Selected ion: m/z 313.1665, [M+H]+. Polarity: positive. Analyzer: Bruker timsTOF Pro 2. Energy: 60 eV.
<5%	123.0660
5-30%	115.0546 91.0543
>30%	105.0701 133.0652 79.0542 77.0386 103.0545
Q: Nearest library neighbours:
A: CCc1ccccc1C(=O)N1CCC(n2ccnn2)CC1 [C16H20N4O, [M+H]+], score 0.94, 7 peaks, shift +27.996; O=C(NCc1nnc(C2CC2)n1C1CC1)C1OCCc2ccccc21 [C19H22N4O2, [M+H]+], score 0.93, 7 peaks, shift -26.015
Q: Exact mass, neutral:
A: 312.1586
Q: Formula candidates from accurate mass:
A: C17H20N4O2 (+1.9 ppm), C9H25ClN8S (-6.1 ppm), C10H25FN6S2 (+8.4 ppm); 32 CHNOPSFCl formulas within 10 ppm
Q: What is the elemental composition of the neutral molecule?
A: C17H20N4O2
Q: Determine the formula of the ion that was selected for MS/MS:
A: C17H21N4O2+
Q: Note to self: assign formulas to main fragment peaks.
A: 133.0652 C9H9O+; 105.0701 C8H9+; 103.0545 C8H7+; 79.0542 C6H7+; 77.0386 C6H5+
Q: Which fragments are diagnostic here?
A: 91.0543 = benzyl/tropylium; 77.0386 = phenyl
Q: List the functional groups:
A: amide; benzene ring; piperidine
Q: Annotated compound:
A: 1-(3,4-dihydro-1H-2-benzopyran-1-carbonyl)-2-(1H-1,2,4-triazol-3-yl)piperidine
Q: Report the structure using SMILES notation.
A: O=C(C1OCCc2ccccc21)N1CCCCC1c1nc[nH]n1
